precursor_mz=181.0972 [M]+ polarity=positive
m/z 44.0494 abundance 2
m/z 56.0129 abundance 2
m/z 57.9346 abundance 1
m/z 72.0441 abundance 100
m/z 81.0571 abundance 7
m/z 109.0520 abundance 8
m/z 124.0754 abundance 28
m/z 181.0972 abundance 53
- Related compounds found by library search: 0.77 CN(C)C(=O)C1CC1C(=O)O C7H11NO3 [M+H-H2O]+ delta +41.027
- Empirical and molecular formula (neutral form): C9H13N2O2+
- Assign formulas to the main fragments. 109.0520 C6H7NO+; 81.0571 C5H7N+; 72.0441 C3H6NO+
- Classification: Pyridines and derivatives / Methylpyridines
- Structure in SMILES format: CN(C)C(=O)Oc1ccc[n+](C)c1
- What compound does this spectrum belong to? pyridostigmine
- Which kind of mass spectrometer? Orbitrap ID-X
- CE: NCE 20/30/60 merged
